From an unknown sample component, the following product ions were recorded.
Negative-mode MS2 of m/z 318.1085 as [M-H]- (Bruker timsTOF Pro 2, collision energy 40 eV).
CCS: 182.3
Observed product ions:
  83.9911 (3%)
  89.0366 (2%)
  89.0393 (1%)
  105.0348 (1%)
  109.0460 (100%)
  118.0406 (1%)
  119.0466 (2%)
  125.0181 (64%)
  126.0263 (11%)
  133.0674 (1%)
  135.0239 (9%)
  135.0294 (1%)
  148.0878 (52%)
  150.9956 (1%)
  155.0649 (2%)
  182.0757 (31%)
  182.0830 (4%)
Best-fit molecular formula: C16H18FN3OS. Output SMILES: CCN1CCc2nc(NC(=O)Cc3cccc(F)c3)sc2C1. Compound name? N-{5-ethyl-4H,5H,6H,7H-[1,3]thiazolo[5,4-c]pyridin-2-yl}-2-(3-fluorophenyl)acetamide.
